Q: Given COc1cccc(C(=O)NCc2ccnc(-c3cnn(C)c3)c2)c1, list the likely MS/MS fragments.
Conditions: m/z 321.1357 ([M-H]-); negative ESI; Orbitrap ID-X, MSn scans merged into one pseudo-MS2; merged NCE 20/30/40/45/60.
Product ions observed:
41.998	41
44.998	36
64.019	32
92.026	41
95.025	24
115.030	202
116.038	259
131.062	282
142.041	29
146.025	51
158.072	152
186.066	37
213.077	48
305.104	52
321.135	999
